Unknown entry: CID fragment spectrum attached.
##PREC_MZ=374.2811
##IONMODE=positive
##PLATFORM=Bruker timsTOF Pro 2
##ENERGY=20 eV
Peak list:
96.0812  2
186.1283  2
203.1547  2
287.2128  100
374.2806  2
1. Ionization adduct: [M+H]+
2. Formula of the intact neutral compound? C22H35N3O2
3. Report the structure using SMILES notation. CC(C)CC(=O)N1CCC(CNc2ccccc2CN2CCOCC2)CC1
